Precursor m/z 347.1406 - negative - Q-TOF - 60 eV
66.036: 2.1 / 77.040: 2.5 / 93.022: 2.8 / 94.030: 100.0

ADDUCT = [M-H]-
CANDIDATE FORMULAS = C21H20N2O3 (+1.4 ppm), C20H25ClO3 (-3.9 ppm), C15H25ClN2O5 (+7.7 ppm), C13H21FN4O6 (+9.7 ppm); 69 CHNOPSFCl formulas within 10 ppm
FORMULA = C21H20N2O3
SMILES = O=C(NCc1cccc(COCc2ccccc2)c1)c1cc[nH]c(=O)c1
